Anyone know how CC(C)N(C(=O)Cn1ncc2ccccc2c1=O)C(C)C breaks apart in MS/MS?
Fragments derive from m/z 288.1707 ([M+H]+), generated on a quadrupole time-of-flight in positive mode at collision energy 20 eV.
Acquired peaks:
{"peakList": {"102.128": [12, "C6H16N+"], "159.056": [70, "C9H7N2O+"], "187.051": [100, "C10H7N2O2+"], "288.171": [8, "C16H22N3O2+"]}}
